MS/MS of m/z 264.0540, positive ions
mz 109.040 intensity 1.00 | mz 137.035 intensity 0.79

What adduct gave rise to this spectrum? [M+H]+. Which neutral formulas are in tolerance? C5H9F4N5OS (+1.3 ppm), C12H10ClN3O2 (+2.2 ppm), C10H15ClNO3P (-4.1 ppm), C7H16ClFNO4P (-8.5 ppm); 32 CHNOPSFCl formulas within 10 ppm. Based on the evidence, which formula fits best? C12H10ClN3O2. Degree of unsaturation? 9. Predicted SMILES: O=C(Cn1ncccc1=O)Nc1cccc(Cl)c1. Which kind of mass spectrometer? Bruker timsTOF Pro 2. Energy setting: 20 eV. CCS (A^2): 157.8.
